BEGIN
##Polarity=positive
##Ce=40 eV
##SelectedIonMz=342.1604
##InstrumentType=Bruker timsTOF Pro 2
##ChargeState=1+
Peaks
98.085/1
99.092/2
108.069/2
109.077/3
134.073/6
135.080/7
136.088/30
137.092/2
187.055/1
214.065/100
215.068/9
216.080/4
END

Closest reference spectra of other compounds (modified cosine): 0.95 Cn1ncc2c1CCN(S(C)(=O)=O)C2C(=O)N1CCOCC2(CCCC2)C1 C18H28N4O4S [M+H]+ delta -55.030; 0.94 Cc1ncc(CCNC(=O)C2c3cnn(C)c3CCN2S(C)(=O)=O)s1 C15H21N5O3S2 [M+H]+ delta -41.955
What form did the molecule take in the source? [M+H]+
Q: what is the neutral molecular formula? C14H23N5O3S
Write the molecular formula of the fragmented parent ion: C14H24N5O3S+
The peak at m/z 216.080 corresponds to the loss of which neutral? C6H10N2O
Compound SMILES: CN1CCN(C(=O)C2c3cnn(C)c3CCN2S(C)(=O)=O)CC1
